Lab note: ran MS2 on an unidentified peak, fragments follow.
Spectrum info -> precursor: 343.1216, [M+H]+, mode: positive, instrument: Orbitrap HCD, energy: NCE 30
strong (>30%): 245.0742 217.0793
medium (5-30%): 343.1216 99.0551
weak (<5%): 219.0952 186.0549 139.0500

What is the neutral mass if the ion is [M+H]+? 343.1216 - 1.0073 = 342.1143 Da.
39 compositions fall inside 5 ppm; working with C17H18N4O2S (-2.1 ppm; RDBE 11).
Interpretation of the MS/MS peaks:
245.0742 C13H13N2OS+, loss of C4H6N2O
219.0952 C12H15N2S+, loss of C5H4N2O2
217.0793 C12H13N2S+, loss of C5H6N2O2
99.0551 C4H7N2O+, loss of C13H12N2OS
Candidate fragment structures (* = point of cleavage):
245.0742 *C(=O)CSc1nc2c(cc1C#N)CCCCC2
219.0952 *CSc1nc2c(cc1C#N)CCCCC2
217.0793 *CSc1nc2c(cc1C#N)CCCCC2
99.0551 *Nc1cc(C)on1
Assigned: 2-[(3-cyano-6,7,8,9-tetrahydro-5H-cyclohepta[b]pyridin-2-yl)sulfanyl]-N-(5-methyl-1,2-oxazol-3-yl)acetamide / C17H18N4O2S / n1c2c(cc(C#N)c1SCC(=O)Nc1cc(C)on1)CCCCC2
